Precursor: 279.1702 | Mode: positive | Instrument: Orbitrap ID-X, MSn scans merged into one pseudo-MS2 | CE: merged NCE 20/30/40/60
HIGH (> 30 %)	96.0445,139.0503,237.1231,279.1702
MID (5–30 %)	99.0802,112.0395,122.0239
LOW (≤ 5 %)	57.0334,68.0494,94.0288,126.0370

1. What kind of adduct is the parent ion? [M+H]+
2. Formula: C15H22N2O3
3. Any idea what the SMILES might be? C(C)(C)Oc1cncc(C(=O)NC2(C)CCCOC2)c1
